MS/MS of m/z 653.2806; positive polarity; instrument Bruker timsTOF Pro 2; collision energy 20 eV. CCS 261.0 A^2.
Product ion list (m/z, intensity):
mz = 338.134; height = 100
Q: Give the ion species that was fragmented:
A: [2M+Na]+
Q: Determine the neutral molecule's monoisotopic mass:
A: 315.1446
Q: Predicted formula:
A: C16H20F3NO2
Q: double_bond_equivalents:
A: 6
